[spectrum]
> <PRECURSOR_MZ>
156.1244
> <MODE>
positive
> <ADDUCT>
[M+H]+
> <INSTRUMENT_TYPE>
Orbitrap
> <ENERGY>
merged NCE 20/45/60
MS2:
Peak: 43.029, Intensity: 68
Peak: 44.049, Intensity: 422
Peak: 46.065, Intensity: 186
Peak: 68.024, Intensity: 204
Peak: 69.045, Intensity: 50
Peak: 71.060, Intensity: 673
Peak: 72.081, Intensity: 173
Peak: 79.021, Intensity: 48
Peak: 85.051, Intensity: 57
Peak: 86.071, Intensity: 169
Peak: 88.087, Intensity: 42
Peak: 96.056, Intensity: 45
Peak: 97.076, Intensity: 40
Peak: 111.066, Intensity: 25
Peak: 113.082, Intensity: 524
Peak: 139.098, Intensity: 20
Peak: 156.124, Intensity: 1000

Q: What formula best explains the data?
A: C6H13N5
Q: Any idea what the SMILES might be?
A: NC1=NC(C)N=C(N(C)C)N1
